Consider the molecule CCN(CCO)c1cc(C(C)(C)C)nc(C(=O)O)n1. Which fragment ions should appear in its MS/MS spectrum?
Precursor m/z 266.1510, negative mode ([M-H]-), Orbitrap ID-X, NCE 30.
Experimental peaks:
productMz = [61.9879,88.0762,135.0923,153.1028,164.1187,178.1342,192.1501,194.1291,222.1604,266.1505]
rel = [0.28,0.47,1.00,0.28,0.85,0.52,0.82,0.86,0.77,0.91]
